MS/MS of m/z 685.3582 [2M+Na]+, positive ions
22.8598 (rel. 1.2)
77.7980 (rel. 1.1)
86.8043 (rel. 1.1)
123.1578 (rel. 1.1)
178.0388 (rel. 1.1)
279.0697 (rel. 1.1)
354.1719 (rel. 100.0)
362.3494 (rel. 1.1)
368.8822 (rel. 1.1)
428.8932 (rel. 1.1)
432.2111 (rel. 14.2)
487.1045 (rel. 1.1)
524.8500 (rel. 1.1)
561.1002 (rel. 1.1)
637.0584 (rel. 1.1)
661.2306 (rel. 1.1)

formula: C17H25N5S
fragments: 354.1719 C17H25N5NaS+
groups: thioether, pyridine
smiles: CSc1nnc(CCCNc2cc(C)ccn2)n1C1CCCC1
instrument: Bruker timsTOF Pro 2
collision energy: 20 eV
ccs: 260.3
